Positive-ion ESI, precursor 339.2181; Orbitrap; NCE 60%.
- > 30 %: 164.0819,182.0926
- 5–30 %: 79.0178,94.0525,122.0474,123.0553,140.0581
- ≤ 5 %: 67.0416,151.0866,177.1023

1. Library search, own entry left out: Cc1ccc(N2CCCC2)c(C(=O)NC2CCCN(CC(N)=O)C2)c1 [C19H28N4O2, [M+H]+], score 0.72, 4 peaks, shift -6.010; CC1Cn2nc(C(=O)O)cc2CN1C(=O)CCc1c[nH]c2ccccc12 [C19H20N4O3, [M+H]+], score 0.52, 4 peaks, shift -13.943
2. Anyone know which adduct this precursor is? [M+H]+
3. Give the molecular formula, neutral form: C20H26N4O
4. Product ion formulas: 164.0819 C8H10N3O+; 123.0553 C6H7N2O+; 122.0474 C6H6N2O+; 94.0525 C5H6N2+; 79.0178 C5H3O+
5. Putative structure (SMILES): CC1Cn2nc(C(=O)N3CCC(Cc4ccccc4)CC3)cc2CN1
6. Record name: 4-benzyl-1-{6-methyl-4H,5H,6H,7H-pyrazolo[1,5-a]pyrazine-2-carbonyl}piperidine
